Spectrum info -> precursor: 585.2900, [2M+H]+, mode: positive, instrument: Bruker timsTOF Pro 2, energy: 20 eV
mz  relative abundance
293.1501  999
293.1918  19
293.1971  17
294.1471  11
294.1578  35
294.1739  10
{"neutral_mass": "292.1423", "formula": "C15H20N2O4"}
